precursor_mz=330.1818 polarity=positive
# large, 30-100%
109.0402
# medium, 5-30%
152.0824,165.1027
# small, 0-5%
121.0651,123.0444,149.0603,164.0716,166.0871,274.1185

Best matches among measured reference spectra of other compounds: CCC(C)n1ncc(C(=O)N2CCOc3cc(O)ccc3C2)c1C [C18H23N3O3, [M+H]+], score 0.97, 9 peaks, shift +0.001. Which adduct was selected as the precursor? [M+H-H2O]+. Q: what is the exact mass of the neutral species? 347.1845. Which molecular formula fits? C18H25N3O4. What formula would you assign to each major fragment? 152.0824 C7H10N3O+, 123.0444 C7H7O2+, 109.0402 C5H5N2O+. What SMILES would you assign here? c1c(C)cc(C)cc1C(=O)NCC(=O)N1CCN(C(=O)OCC)CC1. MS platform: Bruker timsTOF Pro 2. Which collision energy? 40 eV. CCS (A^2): 180.3.
